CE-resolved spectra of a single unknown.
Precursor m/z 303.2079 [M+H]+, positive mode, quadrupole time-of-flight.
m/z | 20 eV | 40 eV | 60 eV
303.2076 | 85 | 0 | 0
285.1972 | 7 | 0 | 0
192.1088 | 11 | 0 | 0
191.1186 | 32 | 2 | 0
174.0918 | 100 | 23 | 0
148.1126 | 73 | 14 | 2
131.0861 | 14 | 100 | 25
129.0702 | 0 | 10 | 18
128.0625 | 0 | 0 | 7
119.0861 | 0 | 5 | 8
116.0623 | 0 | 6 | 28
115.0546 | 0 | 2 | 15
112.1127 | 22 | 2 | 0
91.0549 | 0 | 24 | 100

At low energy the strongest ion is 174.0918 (C11H12NO+), but at high energy 91.0549 (C7H7+) outgrows it.
Assigned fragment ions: 191.1186 C11H15N2O+; 174.0918 C11H12NO+; 148.1126 C10H14N+; 131.0861 C10H11+; 129.0702 C10H9+; 116.0623 C9H8+; 115.0546 C9H7+; 112.1127 C7H14N+. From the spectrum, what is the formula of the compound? C18H26N2O2. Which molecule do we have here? N-[2-(2-hydroxyethyl)cyclopentyl]-2,3,4,5-tetrahydro-1H-3-benzazepine-3-carboxamide. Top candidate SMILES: O=C(NC1CCCC1CCO)N1CCc2ccccc2CC1.
